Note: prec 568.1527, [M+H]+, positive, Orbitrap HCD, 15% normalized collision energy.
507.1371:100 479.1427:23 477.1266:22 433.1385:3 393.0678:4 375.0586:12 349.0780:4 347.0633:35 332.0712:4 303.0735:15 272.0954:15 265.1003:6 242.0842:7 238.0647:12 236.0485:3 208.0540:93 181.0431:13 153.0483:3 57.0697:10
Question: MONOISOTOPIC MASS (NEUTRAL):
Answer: 567.1458
Question: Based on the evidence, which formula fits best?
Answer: C23H29N5O8S2
Question: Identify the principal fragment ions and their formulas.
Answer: 507.1371 C22H27N4O6S2+; 479.1427 C21H27N4O5S2+; 477.1266 C21H25N4O5S2+; 347.0633 C15H15N4O2S2+; 303.0735 C14H15N4S2+; 272.0954 C12H18NO4S+; 208.0540 C9H10N3OS+; 181.0431 C8H9N2OS+
Question: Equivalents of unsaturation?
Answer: 12
Question: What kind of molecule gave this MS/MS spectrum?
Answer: Beta lactams
Question: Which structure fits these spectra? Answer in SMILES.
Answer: CCC=C(C(=O)NC1C(=O)N2C(C(=O)OCOC(=O)C(C)(C)C)=C(COC(N)=O)CSC12)c1csc(N)n1
Question: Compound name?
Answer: Cefcapene pivoxil
